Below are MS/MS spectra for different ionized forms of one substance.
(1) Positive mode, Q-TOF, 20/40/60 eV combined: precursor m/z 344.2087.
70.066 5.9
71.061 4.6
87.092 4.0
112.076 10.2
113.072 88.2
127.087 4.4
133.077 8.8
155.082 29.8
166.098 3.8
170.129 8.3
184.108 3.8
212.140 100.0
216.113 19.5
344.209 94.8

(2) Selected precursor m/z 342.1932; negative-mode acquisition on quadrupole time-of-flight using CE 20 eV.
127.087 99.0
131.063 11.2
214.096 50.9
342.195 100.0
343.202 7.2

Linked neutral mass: 343.2014 from 344.2087 as [M+H]+, 343.2005 from 342.1932 as [M-H]-
formula	C18H25N5O2
fragments	from the [M-H]- precursor, 131.063 C8H7N2-, 127.087 C6H11N2O-
smiles	CC(=O)N1CCN(C(=O)NCCCn2c(C)nc3ccccc32)CC1
name	4-acetyl-N-[3-(2-methyl-1H-1,3-benzodiazol-1-yl)propyl]piperazine-1-carboxamide
